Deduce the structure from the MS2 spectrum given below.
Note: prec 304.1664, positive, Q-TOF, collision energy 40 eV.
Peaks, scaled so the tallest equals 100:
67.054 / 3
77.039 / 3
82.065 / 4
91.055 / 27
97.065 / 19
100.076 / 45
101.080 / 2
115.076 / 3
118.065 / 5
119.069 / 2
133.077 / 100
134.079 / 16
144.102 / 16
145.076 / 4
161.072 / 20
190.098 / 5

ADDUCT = [M+H]+
FORMULA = C16H21N3O3
SMILES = Cc1cccc(-c2noc(CNC3(CO)CCOCC3)n2)c1
